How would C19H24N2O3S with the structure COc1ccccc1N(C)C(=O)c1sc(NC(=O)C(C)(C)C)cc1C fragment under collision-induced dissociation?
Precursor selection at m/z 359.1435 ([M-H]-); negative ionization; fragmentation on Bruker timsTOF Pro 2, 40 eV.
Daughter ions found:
195.073:100[C10H13NOS-] 359.144:48[C19H23N2O3S-] 111.015:47[C5H5NS-] 138.002:47[C6H4NOS-] 117.039:44 139.010:32[C6H5NOS-] 242.052:29[C13H10N2OS-] 327.118:28[C18H19N2O2S-] 136.077:22[C8H10NO-] 107.037:21 121.053:20[C7H7NO-] 243.060:18[C13H11N2OS-] 230.028:17 136.994:17[C6H3NOS-] 223.066:16[C11H13NO2S-] 110.008:13[C5H4NS-]
CCS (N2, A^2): 188.6
